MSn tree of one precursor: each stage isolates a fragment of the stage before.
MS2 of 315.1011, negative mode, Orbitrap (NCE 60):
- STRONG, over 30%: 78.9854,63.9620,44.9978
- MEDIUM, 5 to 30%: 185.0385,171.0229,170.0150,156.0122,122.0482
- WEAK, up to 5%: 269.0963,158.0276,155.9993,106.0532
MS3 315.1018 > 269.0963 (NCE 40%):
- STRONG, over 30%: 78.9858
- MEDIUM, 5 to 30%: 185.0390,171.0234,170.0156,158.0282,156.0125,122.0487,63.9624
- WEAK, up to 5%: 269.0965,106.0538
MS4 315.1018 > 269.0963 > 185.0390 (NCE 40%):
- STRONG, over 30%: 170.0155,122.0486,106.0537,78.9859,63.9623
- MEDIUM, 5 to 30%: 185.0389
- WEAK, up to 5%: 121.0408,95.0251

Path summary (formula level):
C13H19N2O5S- -(CH2O2)-> C12H17N2O3S- -(C5H8O)-> C7H9N2O2S-
Precursor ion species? [M+HCOO]-. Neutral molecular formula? C12H18N2O3S. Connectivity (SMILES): CS(=O)(=O)c1ccc(NCC2(O)CCCC2)nc1.
